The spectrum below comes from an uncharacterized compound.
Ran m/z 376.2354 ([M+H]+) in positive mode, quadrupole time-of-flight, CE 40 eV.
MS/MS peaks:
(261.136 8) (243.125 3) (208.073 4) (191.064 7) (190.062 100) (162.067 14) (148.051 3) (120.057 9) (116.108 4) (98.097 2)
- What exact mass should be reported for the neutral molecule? 375.2270
- Determine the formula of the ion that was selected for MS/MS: C19H30N5O3+
- Base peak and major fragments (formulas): 190.062 C9H8N3O2+, 162.067 C8H8N3O+, 120.057 C6H6N3+
- The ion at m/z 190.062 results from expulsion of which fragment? C10H22N2O
- Which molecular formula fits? C19H29N5O3
- double_bond_equivalents: 8
- SMILES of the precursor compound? Cc1oc(-c2cnn(C)c2)nc1C(=O)NCC(C)(C)N1CC(C)OC(C)C1
